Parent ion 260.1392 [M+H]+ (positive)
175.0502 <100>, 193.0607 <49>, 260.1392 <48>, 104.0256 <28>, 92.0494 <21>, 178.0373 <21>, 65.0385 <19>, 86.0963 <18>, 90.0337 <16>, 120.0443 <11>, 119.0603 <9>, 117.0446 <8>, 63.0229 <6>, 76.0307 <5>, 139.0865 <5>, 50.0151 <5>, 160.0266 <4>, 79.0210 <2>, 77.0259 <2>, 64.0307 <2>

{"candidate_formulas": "C14H17N3O2 (-0.6 ppm), C6H19ClFN7O (-1.7 ppm), C11H21ClF3N (+1.8 ppm), C9H18ClN7 (+2.7 ppm); 7 CHNOPSFCl formulas within 5 ppm", "formula": "C14H17N3O2", "fragments": "175.0502 C9H7N2O2+, 92.0494 C6H6N+, 65.0385 C5H5+", "smiles": "COc1cccc2c(C(=O)N3CCCCC3)n[nH]c12", "instrument": "Orbitrap ID-X, MSn scans merged into one pseudo-MS2", "collision_energy": "NCE 20/30/40/60 merged"}
